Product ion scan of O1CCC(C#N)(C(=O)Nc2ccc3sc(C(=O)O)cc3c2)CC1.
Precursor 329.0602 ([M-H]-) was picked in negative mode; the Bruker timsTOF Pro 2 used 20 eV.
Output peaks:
110.0603 227
174.0020 999
217.9918 370
285.0701 377
329.0599 716
